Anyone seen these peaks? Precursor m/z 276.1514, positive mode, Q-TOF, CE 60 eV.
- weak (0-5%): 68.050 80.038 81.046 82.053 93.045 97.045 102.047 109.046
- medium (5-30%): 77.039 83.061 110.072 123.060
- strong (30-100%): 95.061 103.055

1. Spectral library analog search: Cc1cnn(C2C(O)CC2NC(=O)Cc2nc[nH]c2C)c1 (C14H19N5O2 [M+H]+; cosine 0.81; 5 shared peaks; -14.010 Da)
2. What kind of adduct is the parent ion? [M+H]+
3. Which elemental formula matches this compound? C15H18FN3O
4. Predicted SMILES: CC(CC(=O)NCc1ccnn1C)c1ccc(F)cc1
5. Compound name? 3-(4-fluorophenyl)-N-[(1-methyl-1H-pyrazol-5-yl)methyl]butanamide
